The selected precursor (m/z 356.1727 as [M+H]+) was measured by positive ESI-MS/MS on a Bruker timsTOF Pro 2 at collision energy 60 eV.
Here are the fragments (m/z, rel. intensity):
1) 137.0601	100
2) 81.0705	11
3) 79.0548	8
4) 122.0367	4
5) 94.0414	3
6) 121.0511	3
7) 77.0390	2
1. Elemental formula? C18H21N5O3
2. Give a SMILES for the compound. CCc1oc(C(=O)N2CC(OC)CC2c2nnc3cnccn23)cc1C
3. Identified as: (2S,4R)-1-(5-ethyl-4-methylfuran-2-carbonyl)-4-methoxy-2-{[1,2,4]triazolo[4,3-a]pyrazin-3-yl}pyrrolidine
